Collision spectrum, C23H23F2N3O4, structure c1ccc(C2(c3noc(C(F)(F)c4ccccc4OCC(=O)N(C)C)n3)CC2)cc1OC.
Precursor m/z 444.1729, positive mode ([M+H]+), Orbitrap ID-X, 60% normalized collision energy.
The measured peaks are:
- strong [>30%]: 58.065 / 72.044 / 166.066
- medium [5-30%]: 44.049 / 86.060 / 91.054 / 115.054 / 116.049 / 148.076 / 150.071 / 260.095 / 288.090
